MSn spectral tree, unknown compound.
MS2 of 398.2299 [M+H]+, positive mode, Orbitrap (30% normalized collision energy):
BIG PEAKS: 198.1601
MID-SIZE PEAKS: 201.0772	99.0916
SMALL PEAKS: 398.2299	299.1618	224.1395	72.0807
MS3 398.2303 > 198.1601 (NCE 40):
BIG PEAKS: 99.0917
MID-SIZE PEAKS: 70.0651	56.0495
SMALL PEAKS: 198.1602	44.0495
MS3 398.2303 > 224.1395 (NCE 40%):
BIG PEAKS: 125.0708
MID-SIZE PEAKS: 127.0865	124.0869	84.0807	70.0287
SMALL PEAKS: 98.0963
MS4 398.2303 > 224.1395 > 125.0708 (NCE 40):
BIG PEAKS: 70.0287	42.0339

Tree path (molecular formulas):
C20H28N7O2+ -(C10H8N4O)-> C10H20N3O+
C20H28N7O2+ -(C9H10N4)-> C11H18N3O2+ -(C5H9NO)-> C6H9N2O+
Question: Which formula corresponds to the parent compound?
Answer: C20H27N7O2
Question: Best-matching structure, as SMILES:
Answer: O=C(CN1CCN(C(=O)NCc2cccnc2-n2ccnc2)CC1)N1CCCC1
